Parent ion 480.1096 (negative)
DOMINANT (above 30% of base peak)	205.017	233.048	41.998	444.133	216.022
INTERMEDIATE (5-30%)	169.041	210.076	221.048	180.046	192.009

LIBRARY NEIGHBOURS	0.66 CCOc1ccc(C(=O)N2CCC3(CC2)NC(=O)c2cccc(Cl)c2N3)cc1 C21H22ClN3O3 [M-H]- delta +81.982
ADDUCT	[M+Cl]-
NEUTRAL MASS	445.1404
FORMULA	C22H24ClN3O5
FRAGMENTS	444.133 C22H23ClN3O5-, 233.048 C12H10ClN2O-, 221.048 C11H10ClN2O-, 216.022 C12H7ClNO-, 205.017 C10H6ClN2O-, 169.041 C10H5N2O-, 41.998 CNO-
DIAGNOSTIC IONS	41.998 = cyanate
GROUPS	amide, lactam, methoxy, aniline nitrogen, benzene ring, piperidine, aryl chloride
NAME	7'-CHLORO-1-(3,4,5-TRIMETHOXYBENZOYL)-3',4'-DIHYDRO-1'H-SPIRO[PIPERIDINE-4,2'-QUINAZOLIN]-4'-ONE
SMILES	COc1cc(C(=O)N2CCC3(CC2)NC(=O)c2ccc(Cl)cc2N3)cc(OC)c1OC
INSTRUMENT	Orbitrap ID-X, MSn scans merged into one pseudo-MS2
COLLISION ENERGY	merged NCE 20/30/40/60
